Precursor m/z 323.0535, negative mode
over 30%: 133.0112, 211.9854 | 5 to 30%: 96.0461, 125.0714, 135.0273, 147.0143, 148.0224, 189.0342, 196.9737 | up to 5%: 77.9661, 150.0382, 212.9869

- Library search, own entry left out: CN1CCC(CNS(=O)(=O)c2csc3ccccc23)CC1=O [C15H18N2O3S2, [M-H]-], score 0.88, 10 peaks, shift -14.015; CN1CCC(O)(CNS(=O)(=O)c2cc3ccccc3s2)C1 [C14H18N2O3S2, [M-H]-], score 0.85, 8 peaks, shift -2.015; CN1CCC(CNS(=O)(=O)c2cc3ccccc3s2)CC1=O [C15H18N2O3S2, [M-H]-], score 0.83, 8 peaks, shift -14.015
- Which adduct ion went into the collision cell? [M-H]-
- What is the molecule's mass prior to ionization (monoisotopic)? 324.0602
- Formulas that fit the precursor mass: C13H16Cl2F2N2O (0.0 ppm), C14H16N2O3S2 (+1.7 ppm), C14H19ClF2S2 (+7.1 ppm); 92 CHNOPSFCl formulas within 10 ppm
- Neutral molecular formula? C14H16N2O3S2
- Notes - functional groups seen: lactam, sulfonamide, benzene ring, thiophene
- Structure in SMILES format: O=C1CCC(NS(=O)(=O)c2csc3ccccc23)CCN1
- Common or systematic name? N-(7-oxoazepan-4-yl)-1-benzothiophene-3-sulfonamide
- Instrument: Bruker timsTOF Pro 2
- Collision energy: 40 eV
- CCS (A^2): 171.4
